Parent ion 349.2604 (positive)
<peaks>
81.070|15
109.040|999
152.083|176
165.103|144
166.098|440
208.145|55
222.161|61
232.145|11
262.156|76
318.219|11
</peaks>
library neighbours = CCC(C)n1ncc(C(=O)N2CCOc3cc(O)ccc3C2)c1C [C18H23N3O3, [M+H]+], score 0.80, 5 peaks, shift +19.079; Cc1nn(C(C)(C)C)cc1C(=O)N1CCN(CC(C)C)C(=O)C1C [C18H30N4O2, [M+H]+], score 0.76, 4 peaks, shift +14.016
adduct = [M+H]+
candidate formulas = C19H32N4O2 (+1.7 ppm), C18H37ClN2O2 (-3.5 ppm), C14H33ClN8 (+4.2 ppm), C18H36O6 (+5.6 ppm), C16H36N4O2S (-8.0 ppm); 15 CHNOPSFCl formulas within 10 ppm
formula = C19H32N4O2
precursor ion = C19H33N4O2+
fragments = 262.156 C14H20N3O2+, 222.161 C12H20N3O+, 208.145 C11H18N3O+, 166.098 C8H12N3O+, 165.103 C9H13N2O+, 152.083 C7H10N3O+, 109.040 C5H5N2O+
smiles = CN1CCN(C(=O)c2cnn(C(C)(C)C)c2C)CCC12CCOCC2
instrument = Bruker timsTOF Pro 2
collision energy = 40 eV
ccs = 185.4
